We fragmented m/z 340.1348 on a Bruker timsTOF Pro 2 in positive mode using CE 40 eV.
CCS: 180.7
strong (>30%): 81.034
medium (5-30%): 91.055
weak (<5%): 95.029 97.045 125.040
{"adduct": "[M+H]+", "neutral_mass": "339.1271", "formula": "C20H18FNO3", "precursor_ion": "C20H19FNO3+", "smiles": "O=C(COc1ccc(F)cc1)N(Cc1ccccc1)Cc1ccco1"}
